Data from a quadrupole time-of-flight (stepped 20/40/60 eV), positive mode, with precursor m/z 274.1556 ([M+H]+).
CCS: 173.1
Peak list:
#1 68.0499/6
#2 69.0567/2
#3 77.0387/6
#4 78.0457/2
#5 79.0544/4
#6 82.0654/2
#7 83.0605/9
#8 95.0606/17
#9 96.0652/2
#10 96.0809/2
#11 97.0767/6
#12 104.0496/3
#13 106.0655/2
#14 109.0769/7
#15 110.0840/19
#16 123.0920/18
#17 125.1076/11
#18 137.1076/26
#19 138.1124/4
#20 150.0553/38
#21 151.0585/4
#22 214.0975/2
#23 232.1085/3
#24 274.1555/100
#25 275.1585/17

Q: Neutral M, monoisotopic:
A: 273.1477
Q: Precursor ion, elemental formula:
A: C15H20N3O2+
Q: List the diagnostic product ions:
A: 77.0387 = phenyl
Q: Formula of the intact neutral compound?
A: C15H19N3O2
Q: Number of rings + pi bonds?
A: 8
Q: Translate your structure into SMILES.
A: CC(C)c1nn(C)cc1CNc1ccc(C(=O)O)cc1
Q: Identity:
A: 4-({[1-methyl-3-(propan-2-yl)-1H-pyrazol-4-yl]methyl}amino)benzoic acid
